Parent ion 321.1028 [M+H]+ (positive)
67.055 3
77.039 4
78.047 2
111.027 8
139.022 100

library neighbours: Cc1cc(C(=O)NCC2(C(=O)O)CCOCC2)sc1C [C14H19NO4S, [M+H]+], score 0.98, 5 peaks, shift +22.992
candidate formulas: C12H23Cl2FO4 (-0.7 ppm), C12H10F2N8O (+3.0 ppm), C14H16N4O3S (+3.8 ppm); 72 CHNOPSFCl formulas within 10 ppm
formula: C14H16N4O3S
fragments: 139.022 C7H7OS+, 111.027 C6H7S+
groups: carboxylic acid, amide, thiophene
smiles: Cc1cc(C(=O)N2Cc3nnc(C)n3CC2C(=O)O)sc1C
instrument: Bruker timsTOF Pro 2
collision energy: 60 eV
